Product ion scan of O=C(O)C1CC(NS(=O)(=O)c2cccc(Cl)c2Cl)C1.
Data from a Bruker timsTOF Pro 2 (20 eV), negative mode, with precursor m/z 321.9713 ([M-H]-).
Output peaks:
#1 144.9613 32
#2 208.9233 76
#3 223.9345 52
#4 277.9814 27
#5 321.9708 100
